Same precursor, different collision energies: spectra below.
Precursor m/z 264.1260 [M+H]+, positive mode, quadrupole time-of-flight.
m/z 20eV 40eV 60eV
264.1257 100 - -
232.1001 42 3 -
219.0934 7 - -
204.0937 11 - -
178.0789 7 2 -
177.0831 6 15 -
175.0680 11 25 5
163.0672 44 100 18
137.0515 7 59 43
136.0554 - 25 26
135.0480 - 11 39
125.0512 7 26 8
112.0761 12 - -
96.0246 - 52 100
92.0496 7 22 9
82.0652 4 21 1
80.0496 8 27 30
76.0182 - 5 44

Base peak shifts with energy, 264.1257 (C12H15FN5O+) first, then 96.0246 (C5H3FN+) at the top of the ramp.
Fragments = 232.1001 C11H11FN5+; 177.0831 C10H10FN2+; 175.0680 C10H8FN2+; 163.0672 C9H8FN2+; 137.0515 C7H6FN2+; 136.0554 C8H7FN+; 135.0480 C8H6FN+; 125.0512 C6H6FN2+
Formula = C12H14FN5O
Smiles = COC1CN(c2ncccc2F)CC1c1c[nH]nn1
